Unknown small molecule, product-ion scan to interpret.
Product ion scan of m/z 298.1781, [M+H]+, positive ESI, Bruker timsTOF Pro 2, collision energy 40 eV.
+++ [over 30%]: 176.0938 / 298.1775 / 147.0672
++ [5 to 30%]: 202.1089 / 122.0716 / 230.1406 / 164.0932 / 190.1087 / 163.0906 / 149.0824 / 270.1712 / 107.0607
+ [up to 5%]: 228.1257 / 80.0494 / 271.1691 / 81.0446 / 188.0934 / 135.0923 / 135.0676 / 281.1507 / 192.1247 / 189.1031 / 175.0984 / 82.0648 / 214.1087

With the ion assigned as [M+H]+, the free molecule has mass 298.1781 - 1.0073 = 297.1708.
Candidate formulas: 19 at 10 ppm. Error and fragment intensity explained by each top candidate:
C12H20FN7O -1.7 ppm, 82%
C15H19N7 +2.1 ppm, 96%
C14H23N3O4 +6.6 ppm, 93%
C12H23N7S -9.2 ppm, 77%
Parsimony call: C15H19N7 (+2.1 ppm, RDBE 10) beats C14H23N3O4, which covers the fragments equally but needs more heteroatom kinds.
Breaking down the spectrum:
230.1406 C12H16N5+, loss of C3H4N2
202.1089 C10H12N5+, loss of C5H8N2
176.0938 C8H10N5+, loss of C7H10N2
147.0672 C7H7N4+, loss of C8H13N3
122.0716 C6H8N3+, loss of C9H12N4
On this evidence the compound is 1-{1,6-dimethyl-1H-pyrazolo[3,4-d]pyrimidin-4-yl}-4-(1H-pyrazol-4-yl)piperidine (C15H19N7), SMILES Cc1nc(N2CCC(c3cn[nH]c3)CC2)c2cnn(C)c2n1.
